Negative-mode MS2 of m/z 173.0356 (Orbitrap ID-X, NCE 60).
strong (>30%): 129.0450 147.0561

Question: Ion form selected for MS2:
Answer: [M-H]-
Question: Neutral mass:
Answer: 174.0429
Question: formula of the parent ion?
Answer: C9H5N2O2-
Question: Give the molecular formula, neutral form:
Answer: C9H6N2O2
Question: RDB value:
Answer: 8
Question: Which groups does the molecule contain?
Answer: carboxylic acid, benzene ring
Question: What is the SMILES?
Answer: O=C(O)c1ccc2nccnc2c1
Question: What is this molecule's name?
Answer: Quinoxaline-6-carboxylic acid
